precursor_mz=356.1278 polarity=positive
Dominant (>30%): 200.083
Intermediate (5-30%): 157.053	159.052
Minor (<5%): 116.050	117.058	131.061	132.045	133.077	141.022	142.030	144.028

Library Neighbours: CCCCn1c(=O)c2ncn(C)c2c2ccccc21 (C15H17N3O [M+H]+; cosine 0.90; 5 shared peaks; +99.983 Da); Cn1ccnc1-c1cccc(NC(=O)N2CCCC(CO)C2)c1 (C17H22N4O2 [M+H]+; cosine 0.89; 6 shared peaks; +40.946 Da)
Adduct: [M+H]+
Neutral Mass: 355.1200
Formula: C18H18ClN5O
Smiles: Cc1cc(NC(=O)c2nc(C(C)C)ncc2Cl)n(-c2ccccc2)n1
Instrument: Bruker timsTOF Pro 2
Collision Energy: 40 eV
Ccs: 183.4
